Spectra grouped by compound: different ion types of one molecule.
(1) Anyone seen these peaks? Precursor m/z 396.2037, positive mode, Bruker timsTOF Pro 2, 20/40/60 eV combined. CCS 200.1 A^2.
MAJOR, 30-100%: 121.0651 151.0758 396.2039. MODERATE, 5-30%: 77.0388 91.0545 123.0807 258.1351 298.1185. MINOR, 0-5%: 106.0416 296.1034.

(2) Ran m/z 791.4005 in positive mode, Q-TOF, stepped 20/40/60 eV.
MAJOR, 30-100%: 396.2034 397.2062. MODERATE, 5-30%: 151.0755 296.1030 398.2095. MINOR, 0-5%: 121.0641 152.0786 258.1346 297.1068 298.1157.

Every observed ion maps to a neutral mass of 395.1964 from 396.2037 as [M+H]+, 395.1966 from 791.4005 as [2M+H]+.
- Elemental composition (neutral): C21H25N5O3
- Product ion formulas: from the [2M+H]+ precursor, 396.2034 C21H26N5O3+, 296.1030 C16H14N3O3+, 258.1346 C13H16N5O+, 151.0755 C9H11O2+
- Please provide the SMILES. COc1ccc(Cn2ncc3cc(C(=O)N4CCCNCC4)cnc32)c(OC)c1
